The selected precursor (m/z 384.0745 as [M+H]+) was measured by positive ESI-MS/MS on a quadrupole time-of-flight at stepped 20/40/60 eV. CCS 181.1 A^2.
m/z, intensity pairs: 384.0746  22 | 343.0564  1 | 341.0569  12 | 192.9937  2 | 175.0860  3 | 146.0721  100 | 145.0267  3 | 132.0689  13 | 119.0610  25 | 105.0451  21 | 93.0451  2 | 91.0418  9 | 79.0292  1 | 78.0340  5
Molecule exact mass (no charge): 383.0664. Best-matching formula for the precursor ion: C15H13F3N5O2S+. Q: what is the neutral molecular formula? C15H12F3N5O2S. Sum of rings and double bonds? 11. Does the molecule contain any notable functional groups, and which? aniline nitrogen; sulfonamide; benzene ring; trifluoromethyl. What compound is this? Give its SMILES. c1ccc(NS(=O)(=O)c2ccccc2C(F)(F)F)cc1-n1nnnc1C. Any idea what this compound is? N-[3-(5-methyl-1H-1,2,3,4-tetrazol-1-yl)phenyl]-2-(trifluoromethyl)benzene-1-sulfonamide.
